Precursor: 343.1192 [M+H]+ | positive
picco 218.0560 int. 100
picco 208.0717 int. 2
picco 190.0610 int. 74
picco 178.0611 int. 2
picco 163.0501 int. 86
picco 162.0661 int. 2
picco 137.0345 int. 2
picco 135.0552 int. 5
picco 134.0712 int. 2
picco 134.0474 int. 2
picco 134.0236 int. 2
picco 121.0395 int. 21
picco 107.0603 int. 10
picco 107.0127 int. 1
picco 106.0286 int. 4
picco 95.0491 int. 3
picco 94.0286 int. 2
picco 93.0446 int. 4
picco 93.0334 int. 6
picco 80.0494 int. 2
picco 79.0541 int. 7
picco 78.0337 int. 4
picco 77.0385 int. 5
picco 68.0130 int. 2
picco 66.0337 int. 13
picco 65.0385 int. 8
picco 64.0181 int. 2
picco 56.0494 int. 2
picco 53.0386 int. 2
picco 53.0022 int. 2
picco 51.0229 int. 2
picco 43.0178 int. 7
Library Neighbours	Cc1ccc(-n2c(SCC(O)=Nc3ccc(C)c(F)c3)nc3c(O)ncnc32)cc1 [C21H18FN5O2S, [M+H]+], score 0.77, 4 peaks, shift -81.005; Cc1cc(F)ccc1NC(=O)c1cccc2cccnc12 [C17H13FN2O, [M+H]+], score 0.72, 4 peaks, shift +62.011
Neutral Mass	342.1128
Candidate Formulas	C13H20F2O8 (-2.0 ppm), C17H15FN4O3 (-2.6 ppm), C18H19N2O3P (-4.1 ppm); 40 CHNOPSFCl formulas within 5 ppm
Formula	C17H15FN4O3
Diagnostic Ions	77.0385 = phenyl
Smiles	Cc1ccc(F)c(NC(=O)Cn2cc(-c3nnc(C)o3)ccc2=O)c1
Name	N-(2-FLUORO-5-METHYLPHENYL)-2-[5-(5-METHYL-1,3,4-OXADIAZOL-2-YL)-2-OXO-1,2-DIHYDROPYRIDIN-1-YL]ACETAMIDE
Instrument	Orbitrap ID-X, MSn scans merged into one pseudo-MS2
Collision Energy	merged NCE 15/20/40/60
